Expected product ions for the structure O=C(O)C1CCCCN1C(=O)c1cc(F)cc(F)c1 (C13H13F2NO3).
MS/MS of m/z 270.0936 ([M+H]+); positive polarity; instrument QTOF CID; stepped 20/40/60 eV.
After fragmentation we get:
(63.0236 0.02)
(84.0811 0.15)
(113.0205 0.73)
(141.0156 1.00)
(224.0885 0.55)
(270.0939 0.04)
